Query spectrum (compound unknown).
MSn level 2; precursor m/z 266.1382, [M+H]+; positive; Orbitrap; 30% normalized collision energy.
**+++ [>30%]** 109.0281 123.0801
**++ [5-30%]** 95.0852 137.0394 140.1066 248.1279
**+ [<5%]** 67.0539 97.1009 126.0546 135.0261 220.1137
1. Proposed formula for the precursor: C14H20NO4+
2. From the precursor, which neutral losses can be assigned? H2O (water) to 248.1279
3. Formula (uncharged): C14H19NO4
4. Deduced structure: Cc1occc1C(=O)NC1CCCCCC1C(=O)O
